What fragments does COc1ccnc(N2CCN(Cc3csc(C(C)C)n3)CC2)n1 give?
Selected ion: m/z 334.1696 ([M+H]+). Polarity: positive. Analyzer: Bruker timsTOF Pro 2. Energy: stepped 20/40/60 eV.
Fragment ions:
> '70.066' '2' C4H8N+
> '70.995' '23'
> '95.061' '5' C5H7N2+
> '109.040' '4' C5H5N2O+
> '124.088' '2' C6H10N3+
> '126.067' '3' C5H8N3O+
> '140.054' '67' C7H10NS+
> '152.082' '76' C7H10N3O+
> '178.098' '8' C9H12N3O+
> '180.113' '2' C9H14N3O+
> '183.095' '2' C9H15N2S+
> '193.109' '6' C9H13N4O+
> '291.128' '6' C14H19N4OS+
> '334.170' '100' C16H24N5OS+
